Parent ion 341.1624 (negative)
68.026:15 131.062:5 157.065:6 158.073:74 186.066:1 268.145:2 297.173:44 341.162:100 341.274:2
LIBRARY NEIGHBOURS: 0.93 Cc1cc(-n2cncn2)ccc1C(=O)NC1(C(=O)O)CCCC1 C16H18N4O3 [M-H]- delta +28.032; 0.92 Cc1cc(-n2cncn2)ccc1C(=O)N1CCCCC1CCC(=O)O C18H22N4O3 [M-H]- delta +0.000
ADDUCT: [M-H]-
FORMULA: C18H22N4O3
PRECURSOR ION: C18H21N4O3-
FRAGMENTS: 297.173 C17H21N4O-; 158.073 C9H8N3-; 157.065 C11H9O-; 68.026 C2H2N3-
NEUTRAL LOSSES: CO2 (carbon dioxide) to 297.173
RDBE: 10
NAME: 2-{1-[3-methyl-4-(1H-1,2,4-triazol-1-yl)benzoyl]azepan-4-yl}acetic acid
SMILES: Cc1cc(C(=O)N2CCCC(CC(=O)O)CC2)ccc1-n1cncn1
INSTRUMENT: Bruker timsTOF Pro 2
COLLISION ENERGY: stepped 20/40/60 eV
CCS: 186.1
